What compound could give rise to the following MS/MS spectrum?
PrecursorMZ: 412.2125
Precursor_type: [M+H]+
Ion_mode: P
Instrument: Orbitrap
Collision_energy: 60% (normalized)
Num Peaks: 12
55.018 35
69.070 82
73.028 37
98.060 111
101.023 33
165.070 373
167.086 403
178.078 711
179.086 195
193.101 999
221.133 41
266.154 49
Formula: C24H29NO5
Class: Benzenoids > Benzene and substituted derivatives > Biphenyls and derivatives
Smiles: CCOC(=O)C(C)CC(Cc1ccc(-c2ccccc2)cc1)NC(=O)CCC(=O)O
Name: Sacubitril
